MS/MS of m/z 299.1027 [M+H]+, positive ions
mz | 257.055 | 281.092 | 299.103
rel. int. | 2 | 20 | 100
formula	C16H14N2O4
fragments	281.092 C16H13N2O3+
class	Benzopyrans / 1-benzopyrans
groups	carboxylic acid; benzene ring; pyridine
name	amlexanox
smiles	CC(C)c1ccc2oc3nc(N)c(C(=O)O)cc3c(=O)c2c1
instrument	Orbitrap ID-X
collision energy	20% (normalized)
